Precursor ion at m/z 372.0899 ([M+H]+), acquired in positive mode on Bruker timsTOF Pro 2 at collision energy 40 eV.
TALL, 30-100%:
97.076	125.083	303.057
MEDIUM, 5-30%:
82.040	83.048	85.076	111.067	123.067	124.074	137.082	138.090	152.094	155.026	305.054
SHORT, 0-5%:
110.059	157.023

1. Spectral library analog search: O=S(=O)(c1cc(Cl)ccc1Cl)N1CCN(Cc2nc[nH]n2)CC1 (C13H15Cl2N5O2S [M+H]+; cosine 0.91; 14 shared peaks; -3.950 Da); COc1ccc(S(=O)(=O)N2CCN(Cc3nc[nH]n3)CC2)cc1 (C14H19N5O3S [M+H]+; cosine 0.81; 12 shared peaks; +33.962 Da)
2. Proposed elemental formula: C14H18ClN5O3S
3. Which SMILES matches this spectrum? COc1ccc(Cl)cc1S(=O)(=O)N1CCN(Cc2nc[nH]n2)CC1
